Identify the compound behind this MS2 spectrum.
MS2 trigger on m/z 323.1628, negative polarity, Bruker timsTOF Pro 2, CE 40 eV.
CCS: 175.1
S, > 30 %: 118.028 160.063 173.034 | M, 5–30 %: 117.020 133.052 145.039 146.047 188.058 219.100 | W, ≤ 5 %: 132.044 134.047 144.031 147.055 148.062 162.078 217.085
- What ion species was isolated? [M-H]-
- Composition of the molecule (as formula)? C17H20N6O
- Substructures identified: amide; benzene ring; imidazole; pyrimidine
- Structure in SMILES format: CN(CCc1ccccc1)C(=O)CN(C)c1ncnc2nc[nH]c12
